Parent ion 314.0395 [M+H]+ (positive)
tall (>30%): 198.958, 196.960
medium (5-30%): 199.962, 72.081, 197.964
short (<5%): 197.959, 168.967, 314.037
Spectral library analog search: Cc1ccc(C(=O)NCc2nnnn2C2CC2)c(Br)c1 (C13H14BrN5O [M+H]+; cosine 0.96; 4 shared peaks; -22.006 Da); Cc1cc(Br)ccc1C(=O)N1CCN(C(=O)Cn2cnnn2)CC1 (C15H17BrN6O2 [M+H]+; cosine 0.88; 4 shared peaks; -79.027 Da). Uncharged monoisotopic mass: 313.0314. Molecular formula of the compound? C13H16BrNO3. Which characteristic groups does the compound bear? carboxylic acid, amide, benzene ring, aryl bromide. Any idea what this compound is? 2-[1-(3-bromo-5-methylphenyl)-N-propylformamido]acetic acid. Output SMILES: CCCN(CC(=O)O)C(=O)c1cc(C)cc(Br)c1. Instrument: Bruker timsTOF Pro 2. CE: 20 eV. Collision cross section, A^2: 163.6.
